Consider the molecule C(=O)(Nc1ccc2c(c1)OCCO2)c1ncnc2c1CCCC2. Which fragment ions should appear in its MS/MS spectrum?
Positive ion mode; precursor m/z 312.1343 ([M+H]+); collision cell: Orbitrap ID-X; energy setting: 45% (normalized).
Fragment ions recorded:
m/z | Int. | ion
----- | ----- | -----
79.0541 | 14 | C6H7+
106.0650 | 8 | C7H8N+
133.0759 | 75 | C8H9N2+
151.0627 | 8 | C8H9NO2+
161.0709 | 47 | C9H9N2O+
162.0549 | 6 | C9H8NO2+
238.0978 | 7 | C14H12N3O+
266.0923 | 4 | C15H12N3O2+
268.0974 | 4 | 
284.1398 | 4 | C16H18N3O2+
294.1238 | 100 | C17H16N3O2+
312.1344 | 8 | C17H18N3O3+
